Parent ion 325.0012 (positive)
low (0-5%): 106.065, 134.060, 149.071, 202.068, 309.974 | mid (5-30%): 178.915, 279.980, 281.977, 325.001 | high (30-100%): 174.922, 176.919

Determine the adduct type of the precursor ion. [M+H]+. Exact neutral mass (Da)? 323.9932. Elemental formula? C13H13BrN2OS. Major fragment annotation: 279.980 C12H11BrNS+, 174.922 C5H4BrS+, 134.060 C8H8NO+. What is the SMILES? NC(=O)C(NCc1csc(Br)c1)c1ccccc1. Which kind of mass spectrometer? Bruker timsTOF Pro 2. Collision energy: 20 eV. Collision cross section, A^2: 166.3.
